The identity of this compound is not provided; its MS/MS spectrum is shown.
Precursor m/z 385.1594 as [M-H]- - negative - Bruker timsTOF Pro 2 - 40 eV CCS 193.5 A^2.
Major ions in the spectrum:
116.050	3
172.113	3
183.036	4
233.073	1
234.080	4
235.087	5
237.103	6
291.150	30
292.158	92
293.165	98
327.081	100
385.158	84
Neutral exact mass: 386.1664. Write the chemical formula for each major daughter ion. 327.081 C17H15N2O3S-, 293.165 C19H21N2O-, 292.158 C19H20N2O-, 291.150 C19H19N2O-, 237.103 C15H13N2O-, 235.087 C15H11N2O-, 234.080 C15H10N2O-, 183.036 C8H9NO2S-. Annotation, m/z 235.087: C15H11N2O-. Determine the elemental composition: C21H26N2O3S. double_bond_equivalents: 10. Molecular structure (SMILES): CCS(=O)(=O)Nc1cccc(C(=O)N2CC(C(C)(C)C)c3ccccc32)c1.
